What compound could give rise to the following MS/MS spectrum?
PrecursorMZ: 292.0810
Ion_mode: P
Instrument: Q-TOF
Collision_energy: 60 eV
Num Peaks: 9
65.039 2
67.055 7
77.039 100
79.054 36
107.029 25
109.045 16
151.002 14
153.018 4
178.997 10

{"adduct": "[M+H]+", "formula": "C15H14FNO2S", "smiles": "O=C(NC1CC2CCC1O2)c1cc2cc(F)ccc2s1"}
